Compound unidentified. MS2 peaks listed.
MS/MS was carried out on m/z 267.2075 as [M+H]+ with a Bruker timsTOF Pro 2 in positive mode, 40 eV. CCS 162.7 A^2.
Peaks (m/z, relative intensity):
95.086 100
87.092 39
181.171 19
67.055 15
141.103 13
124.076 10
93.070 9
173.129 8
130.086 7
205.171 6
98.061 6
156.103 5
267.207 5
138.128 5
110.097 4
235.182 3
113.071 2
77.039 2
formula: C15H26N2O2
smiles: COCCC(=O)N1CCN(C2CC3CCC2C3)CC1
